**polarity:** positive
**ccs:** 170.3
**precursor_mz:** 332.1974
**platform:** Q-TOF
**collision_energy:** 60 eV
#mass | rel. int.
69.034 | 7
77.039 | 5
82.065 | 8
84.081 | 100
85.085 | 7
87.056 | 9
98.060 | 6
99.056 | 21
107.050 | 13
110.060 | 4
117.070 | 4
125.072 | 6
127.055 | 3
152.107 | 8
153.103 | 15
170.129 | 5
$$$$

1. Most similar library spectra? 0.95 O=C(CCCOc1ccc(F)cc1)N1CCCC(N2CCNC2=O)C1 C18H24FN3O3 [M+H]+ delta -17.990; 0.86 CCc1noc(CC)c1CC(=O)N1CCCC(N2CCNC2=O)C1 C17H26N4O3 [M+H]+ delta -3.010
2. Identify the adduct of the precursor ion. [M+H]+
3. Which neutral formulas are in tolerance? C18H25N3O3 (+1.6 ppm), C15H29ClF3NO (+3.5 ppm), C18H28ClF2N (+6.9 ppm); 23 CHNOPSFCl formulas within 10 ppm
4. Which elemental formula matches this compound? C18H25N3O3
5. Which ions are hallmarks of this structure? 84.081 = tetrahydropyridinium (piperidine type); 77.039 = phenyl
6. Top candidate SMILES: O=C(CCCOc1ccccc1)N1CCCC(N2CCNC2=O)C1
